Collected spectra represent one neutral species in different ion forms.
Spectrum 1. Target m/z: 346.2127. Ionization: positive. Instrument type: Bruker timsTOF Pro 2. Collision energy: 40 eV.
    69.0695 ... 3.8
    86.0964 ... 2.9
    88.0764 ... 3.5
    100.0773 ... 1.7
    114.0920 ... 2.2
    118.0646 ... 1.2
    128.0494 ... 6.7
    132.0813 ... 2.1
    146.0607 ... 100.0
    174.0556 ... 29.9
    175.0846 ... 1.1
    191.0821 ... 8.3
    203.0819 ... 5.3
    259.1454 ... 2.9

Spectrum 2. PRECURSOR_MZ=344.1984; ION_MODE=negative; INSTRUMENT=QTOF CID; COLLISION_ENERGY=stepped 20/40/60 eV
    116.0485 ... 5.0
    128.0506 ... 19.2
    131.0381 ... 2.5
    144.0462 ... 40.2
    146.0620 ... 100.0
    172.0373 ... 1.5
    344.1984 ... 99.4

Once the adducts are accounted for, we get 345.2054 from 346.2127 as [M+H]+; 345.2057 from 344.1984 as [M-H]-.
Formula:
C19H27N3O3
What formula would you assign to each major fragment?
from the [M+H]+ precursor, 203.0819 C11H11N2O2+; 191.0821 C10H11N2O2+; 174.0556 C10H8NO2+; 146.0607 C9H8NO+; 128.0494 C9H6N+
Predicted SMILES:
CC(C)C(CNC(=O)C1CC(=O)Nc2ccccc21)N1CCOCC1
